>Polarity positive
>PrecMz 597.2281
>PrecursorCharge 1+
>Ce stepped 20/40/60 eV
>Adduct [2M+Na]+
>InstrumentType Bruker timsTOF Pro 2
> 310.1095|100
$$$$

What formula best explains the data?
C13H21NO4S
Precursor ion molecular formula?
C26H42N2NaO8S2+
